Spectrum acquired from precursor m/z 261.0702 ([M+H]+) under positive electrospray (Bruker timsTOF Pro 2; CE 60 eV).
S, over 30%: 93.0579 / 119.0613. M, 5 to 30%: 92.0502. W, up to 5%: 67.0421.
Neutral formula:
C13H12N2O2S
Elucidated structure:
O=S(=O)(c1ccccc1)N1CCc2cnccc21
